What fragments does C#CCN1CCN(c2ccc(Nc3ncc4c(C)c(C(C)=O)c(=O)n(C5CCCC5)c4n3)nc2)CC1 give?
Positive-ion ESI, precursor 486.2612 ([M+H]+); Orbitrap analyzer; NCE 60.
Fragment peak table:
{56.049 = 36 <C3H6N+>, 65.038 = 13 <C5H5+>, 67.054 = 41 <C5H7+>, 70.065 = 11 <C4H8N+>, 81.044 = 9 <C4H5N2+>, 82.065 = 9 <C5H8N+>, 94.065 = 79 <C6H8N+>, 96.080 = 8 <C6H10N+>, 121.076 = 48 <C7H9N2+>, 145.076 = 7 <C9H9N2+>, 200.118 = 25 <C12H14N3+>, 201.077 = 19 <C10H9N4O+>, 219.088 = 9 <C10H11N4O2+>, 305.115 = 23 <C16H13N6O+>, 319.130 = 11 <C17H15N6O+>, 323.125 = 100 <C16H15N6O2+>, 324.133 = 7 <C16H16N6O2+>, 337.141 = 54 <C17H17N6O2+>, 378.168 = 29 <C19H20N7O2+>, 418.199 = 25 <C22H24N7O2+>}
